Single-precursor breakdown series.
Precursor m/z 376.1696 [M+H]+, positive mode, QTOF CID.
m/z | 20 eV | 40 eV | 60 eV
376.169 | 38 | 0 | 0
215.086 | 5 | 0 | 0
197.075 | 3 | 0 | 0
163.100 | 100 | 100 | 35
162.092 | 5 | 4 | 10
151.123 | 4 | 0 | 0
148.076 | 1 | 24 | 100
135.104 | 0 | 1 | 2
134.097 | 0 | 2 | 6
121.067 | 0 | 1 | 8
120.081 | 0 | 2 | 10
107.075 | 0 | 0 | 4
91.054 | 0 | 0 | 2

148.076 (C9H10NO+) becomes the base peak at high energy, while 163.100 (C10H13NO+) holds that role at low energy.
{"fragments": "163.100 C10H13NO+, 148.076 C9H10NO+", "formula": "C19H25N3O3S", "smiles": "C(C1CC1)n1cc(S(=O)(=O)N2CCOc3c(C)cc(C)cc32)nc1CC"}
